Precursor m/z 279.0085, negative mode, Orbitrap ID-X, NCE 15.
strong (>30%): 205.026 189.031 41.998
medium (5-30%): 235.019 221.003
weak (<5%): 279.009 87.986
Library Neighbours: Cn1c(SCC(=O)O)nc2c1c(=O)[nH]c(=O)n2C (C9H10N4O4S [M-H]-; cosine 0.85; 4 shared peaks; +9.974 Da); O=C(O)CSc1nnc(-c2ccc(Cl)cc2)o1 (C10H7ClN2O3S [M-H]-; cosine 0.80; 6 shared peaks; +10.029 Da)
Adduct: [M-H]-
Formula: C11H8N2O5S
Fragments: 235.019 C10H7N2O3S-; 221.003 C9H5N2O3S-; 189.031 C9H5N2O3-
Groups: carboxylic acid; thioether; benzene ring
Smiles: O1COc2cc(-c3nnc(SCC(=O)O)o3)ccc21
